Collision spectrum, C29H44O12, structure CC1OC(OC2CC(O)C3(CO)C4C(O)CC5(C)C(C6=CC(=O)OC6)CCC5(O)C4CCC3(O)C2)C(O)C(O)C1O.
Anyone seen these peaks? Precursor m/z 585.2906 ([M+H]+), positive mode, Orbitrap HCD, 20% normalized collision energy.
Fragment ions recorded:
s (> 30 %) at m/z 83.0489 [C5H7O+], 85.0282 [C4H5O2+], 111.0439 [C6H7O2+], 129.0545 [C6H9O3+], 157.1011 [C12H13+], 319.1703, 337.1811, 355.1914 [C22H27O4+], 367.1910 [C23H27O4+], 373.2024 [C22H29O5+], 385.2025 [C23H29O5+], 403.2130 [C23H31O6+].
m (5–30 %) at m/z 71.0489 [C4H7O+], 147.0658 [C6H11O4+], 339.1949 [C22H27O3+], 349.1811.
